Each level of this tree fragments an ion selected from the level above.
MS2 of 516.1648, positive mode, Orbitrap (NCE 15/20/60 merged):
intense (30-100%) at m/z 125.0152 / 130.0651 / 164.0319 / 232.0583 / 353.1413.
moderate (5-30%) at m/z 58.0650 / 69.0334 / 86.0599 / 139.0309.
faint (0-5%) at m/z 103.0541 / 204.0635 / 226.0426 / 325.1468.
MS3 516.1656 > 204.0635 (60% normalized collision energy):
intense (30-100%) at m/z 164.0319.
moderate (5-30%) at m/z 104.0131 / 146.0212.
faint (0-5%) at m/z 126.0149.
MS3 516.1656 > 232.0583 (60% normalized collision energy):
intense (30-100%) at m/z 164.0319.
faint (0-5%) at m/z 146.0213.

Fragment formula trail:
C27H26ClF3N3O2+ -(C18H17ClN2O)-> C9H9F3NO+
C27H26ClF3N3O2+ -(C17H17ClN2)-> C10H9F3NO2+
State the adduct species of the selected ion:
[M+H]+
Formula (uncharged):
C27H25ClF3N3O2
Write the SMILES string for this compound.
CC(NC(=O)C(C)(C)Oc1ccc(C(F)(F)F)cn1)C(Cc1ccc(Cl)cc1)c1cccc(C#N)c1
